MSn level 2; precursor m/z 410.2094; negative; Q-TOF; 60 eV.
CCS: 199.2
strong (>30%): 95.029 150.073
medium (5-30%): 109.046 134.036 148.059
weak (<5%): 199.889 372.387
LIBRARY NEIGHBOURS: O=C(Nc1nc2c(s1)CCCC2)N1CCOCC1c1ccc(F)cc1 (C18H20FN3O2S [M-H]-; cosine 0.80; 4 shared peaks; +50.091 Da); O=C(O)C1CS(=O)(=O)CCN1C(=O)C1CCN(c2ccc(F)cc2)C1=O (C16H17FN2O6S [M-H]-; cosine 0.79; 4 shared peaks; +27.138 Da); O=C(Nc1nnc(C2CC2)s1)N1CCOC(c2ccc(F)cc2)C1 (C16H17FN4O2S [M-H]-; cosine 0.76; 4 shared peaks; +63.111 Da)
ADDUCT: [M+HCOO]-
CANDIDATE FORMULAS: C19H28FN3O3 (-0.7 ppm), C19H31ClF3N (+4.1 ppm), C14H31N5O4S (+4.2 ppm); 34 CHNOPSFCl formulas within 10 ppm
FORMULA: C19H28FN3O3
FRAGMENTS: 150.073 C9H9FN-; 109.046 C7H6F-; 95.029 C6H4F-
SMILES: CN(C)C1(CNC(=O)N2CCOC(c3cccc(F)c3)C2)CCOCC1
NAME: N-{[4-(dimethylamino)oxan-4-yl]methyl}-2-(3-fluorophenyl)morpholine-4-carboxamide
